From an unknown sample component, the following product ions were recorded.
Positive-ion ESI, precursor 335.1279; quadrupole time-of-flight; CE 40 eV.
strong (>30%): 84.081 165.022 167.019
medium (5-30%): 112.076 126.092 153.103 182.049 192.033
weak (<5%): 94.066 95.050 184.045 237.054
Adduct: [M+H]+
Neutral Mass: 334.1197
Precursor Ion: C16H20ClN4O2+
Fragments: 192.033 C9H7ClN3+, 182.049 C8H9ClN3+, 165.022 C8H6ClN2+, 153.103 C8H13N2O+, 126.092 C7H12NO+, 112.076 C6H10NO+, 95.050 C6H7O+, 84.081 C5H10N+
Formula: C16H19ClN4O2
Rdbe: 9
Groups: amide, benzene ring, imidazole, aryl chloride
Smiles: C=C(C)CC(NC(C)=O)C(=O)NCc1nc2cc(Cl)ccc2[nH]1
